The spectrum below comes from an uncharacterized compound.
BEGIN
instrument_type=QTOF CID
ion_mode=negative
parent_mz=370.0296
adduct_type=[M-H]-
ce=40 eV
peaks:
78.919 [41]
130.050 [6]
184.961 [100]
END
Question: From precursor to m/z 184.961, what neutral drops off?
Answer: C8H11NO4
Question: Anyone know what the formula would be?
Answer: C15H18BrNO5
Question: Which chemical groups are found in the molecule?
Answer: carboxylic acid, amide, benzene ring, morpholine, aryl bromide
Question: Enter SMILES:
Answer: Cc1ccc(OC(C)C(=O)N2CCOC(C(=O)O)C2)c(Br)c1
